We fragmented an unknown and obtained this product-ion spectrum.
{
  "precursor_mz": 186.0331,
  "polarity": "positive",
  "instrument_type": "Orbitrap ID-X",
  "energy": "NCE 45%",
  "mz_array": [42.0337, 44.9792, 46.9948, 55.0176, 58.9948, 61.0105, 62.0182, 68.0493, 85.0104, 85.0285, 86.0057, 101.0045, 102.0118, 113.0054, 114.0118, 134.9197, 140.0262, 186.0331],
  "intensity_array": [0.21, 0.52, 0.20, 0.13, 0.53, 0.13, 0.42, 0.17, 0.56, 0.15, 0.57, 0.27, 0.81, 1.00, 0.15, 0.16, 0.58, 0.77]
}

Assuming [M+H]+, subtracting the adduct gives 186.0331 - 1.0073 = 185.0258 Da for the neutral.
3 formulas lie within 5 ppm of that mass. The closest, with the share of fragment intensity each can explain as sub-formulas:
C6H7N3O2S -0.4 ppm, 89%
C5H9ClFNO3 +1.8 ppm, 6%
C4H9FNO4P +2.7 ppm, 34%
In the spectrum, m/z 85.0104 is attributed to C4H5S+ from C6H7N3O2S, which C4H9FNO4P cannot reproduce.
C6H7N3O2S (-0.4 ppm, RDBE 5) gives the best fit to the product ions.
Main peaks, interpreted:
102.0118 C2H4N3S+, loss of C4H4O2
85.0104 C4H5S+, loss of C2H3N3O2
62.0182 C2H6S+, loss of C4H2N3O2
58.9948 C2H3S+, loss of C4H5N3O2
44.9792 CHS+, loss of C5H7N3O2
The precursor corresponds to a C6H7N3O2S species with structure O=C(O)C1CSc2cnnn2C1.
